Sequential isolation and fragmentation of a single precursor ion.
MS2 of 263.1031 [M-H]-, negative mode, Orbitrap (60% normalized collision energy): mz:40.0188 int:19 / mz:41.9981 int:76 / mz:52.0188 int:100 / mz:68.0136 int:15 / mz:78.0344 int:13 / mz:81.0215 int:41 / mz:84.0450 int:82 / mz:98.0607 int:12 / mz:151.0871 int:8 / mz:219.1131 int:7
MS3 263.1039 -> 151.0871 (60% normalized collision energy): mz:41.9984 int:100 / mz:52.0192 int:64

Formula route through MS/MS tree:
C13H15N2O4- -(C5H4O3)-> C8H11N2O-
What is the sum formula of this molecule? C13H16N2O4. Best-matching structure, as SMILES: C1CCC(c2ocnc2C(=O)O)CN1C(=O)C1CC1.
